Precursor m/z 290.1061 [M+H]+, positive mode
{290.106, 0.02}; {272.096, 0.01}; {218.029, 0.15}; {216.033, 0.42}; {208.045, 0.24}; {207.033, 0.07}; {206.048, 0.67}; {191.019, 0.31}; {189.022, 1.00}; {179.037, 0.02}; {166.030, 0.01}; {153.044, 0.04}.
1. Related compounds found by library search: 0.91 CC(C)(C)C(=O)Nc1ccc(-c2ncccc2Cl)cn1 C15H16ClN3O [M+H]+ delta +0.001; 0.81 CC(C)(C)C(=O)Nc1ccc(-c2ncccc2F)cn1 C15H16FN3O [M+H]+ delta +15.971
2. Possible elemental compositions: C12H19NO5S (+1.5 ppm), C15H16ClN3O (+2.2 ppm), C13H20FNOS2 (+6.2 ppm), C8H10F3N9 (-8.0 ppm), C12H16FNO6 (+9.2 ppm); 36 CHNOPSFCl formulas within 10 ppm
3. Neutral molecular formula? C15H16ClN3O
4. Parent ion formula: C15H17ClN3O+
5. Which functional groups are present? amide; pyridine; aryl chloride
6. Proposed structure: CC(C)(C)C(=O)Nc1ccc(-c2ccc(Cl)cn2)cn1
7. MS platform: Bruker timsTOF Pro 2
8. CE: 40 eV
9. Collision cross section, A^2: 171.7
